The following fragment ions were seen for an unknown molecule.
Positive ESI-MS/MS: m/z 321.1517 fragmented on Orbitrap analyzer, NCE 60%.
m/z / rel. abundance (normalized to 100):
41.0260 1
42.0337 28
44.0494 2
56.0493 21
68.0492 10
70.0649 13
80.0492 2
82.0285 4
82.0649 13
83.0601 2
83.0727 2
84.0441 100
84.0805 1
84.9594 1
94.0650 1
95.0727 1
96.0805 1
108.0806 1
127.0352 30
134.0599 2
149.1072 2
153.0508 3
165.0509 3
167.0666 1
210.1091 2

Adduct [M+H]+ -> M = 321.1517 - 1.0073 = 320.1444 Da
Taking C16H18F2N4O from the 20 candidates at 5 ppm (-1.4 ppm error, RDBE 9).
Breaking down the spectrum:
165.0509 C10H7F2+, loss of C6H12N4O
127.0352 C7H5F2+, loss of C9H14N4O
84.0441 C4H6NO+, loss of C12H13F2N3
82.0649 C5H8N+, loss of C11H11F2N3O
82.0285 C4H4NO+, loss of C12H15F2N3
70.0649 C4H8N+, loss of C12H11F2N3O
68.0492 C4H6N+, loss of C12H13F2N3O
56.0493 C3H6N+, loss of C13H13F2N3O
42.0337 C2H4N+, loss of C14H15F2N3O
Matched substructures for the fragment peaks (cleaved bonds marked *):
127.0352 *Cc1ccc(F)c(F)c1
82.0649 *C1CCN(*)CC1
So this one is 4-[(3,4-difluorophenyl)methyl]-1-(1-methyl-1H-1,2,3-triazole-4-carbonyl)piperidine, C16H18F2N4O, with SMILES Cn1cc(C(=O)N2CCC(Cc3ccc(F)c(F)c3)CC2)nn1.
Exact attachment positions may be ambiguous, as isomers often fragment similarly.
